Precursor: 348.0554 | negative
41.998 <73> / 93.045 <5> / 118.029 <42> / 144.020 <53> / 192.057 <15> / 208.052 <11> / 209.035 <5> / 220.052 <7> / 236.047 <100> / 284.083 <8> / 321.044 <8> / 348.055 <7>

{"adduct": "[M-H]-", "formula": "C19H12ClN3O2", "fragments": "236.047 C13H6N3O2-; 208.052 C12H6N3O-; 192.057 C12H6N3-; 118.029 C7H4NO-; 41.998 CNO-", "diagnostic_ions": "41.998 = cyanate", "smiles": "n1cc(NC(=O)c2cccc(Cl)c2)cc(-c2nc3ccccc3o2)c1", "instrument": "Orbitrap ID-X", "collision_energy": "NCE 60%"}
